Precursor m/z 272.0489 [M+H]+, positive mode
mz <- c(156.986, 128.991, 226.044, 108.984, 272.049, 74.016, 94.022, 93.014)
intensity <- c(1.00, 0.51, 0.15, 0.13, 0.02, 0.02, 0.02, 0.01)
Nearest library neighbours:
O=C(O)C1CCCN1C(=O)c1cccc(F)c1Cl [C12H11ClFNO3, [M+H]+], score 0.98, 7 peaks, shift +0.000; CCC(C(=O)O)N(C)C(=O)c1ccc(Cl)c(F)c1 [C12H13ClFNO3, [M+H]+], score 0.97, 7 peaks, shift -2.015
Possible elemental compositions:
C12H11ClFNO3 (+1.8 ppm), C8H4F3N7O (-4.9 ppm), C10H11Cl2N5 (+9.1 ppm); 31 CHNOPSFCl formulas within 10 ppm
Proposed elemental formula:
C12H11ClFNO3
Deduce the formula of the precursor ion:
C12H12ClFNO3+
Can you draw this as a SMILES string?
O=C(O)C1CCCN1C(=O)c1ccc(F)c(Cl)c1
MS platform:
Bruker timsTOF Pro 2
CE:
stepped 20/40/60 eV
Collision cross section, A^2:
155.2
